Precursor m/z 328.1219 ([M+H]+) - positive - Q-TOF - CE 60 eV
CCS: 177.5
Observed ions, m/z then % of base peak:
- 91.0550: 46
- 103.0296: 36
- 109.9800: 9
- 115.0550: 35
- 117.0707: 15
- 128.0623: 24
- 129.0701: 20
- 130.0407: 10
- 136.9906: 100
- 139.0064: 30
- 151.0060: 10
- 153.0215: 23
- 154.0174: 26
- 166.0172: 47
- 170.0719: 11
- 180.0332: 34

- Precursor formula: C18H19ClN3O+
- Note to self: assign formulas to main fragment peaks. 166.0172 C7H5ClN3+; 136.9906 C6H2ClN2+; 115.0550 C9H7+; 103.0296 C6H3N2+; 91.0550 C7H7+
- Give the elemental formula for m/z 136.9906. C6H2ClN2+
- Which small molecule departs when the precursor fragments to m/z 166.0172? C11H14O
- Which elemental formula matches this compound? C18H18ClN3O
- Does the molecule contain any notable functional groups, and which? alcohol; aniline nitrogen; nitrile; benzene ring; pyridine; piperidine; aryl chloride
- Suggested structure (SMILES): N#Cc1cnc(N2CCC(c3ccccc3)C(CO)C2)c(Cl)c1
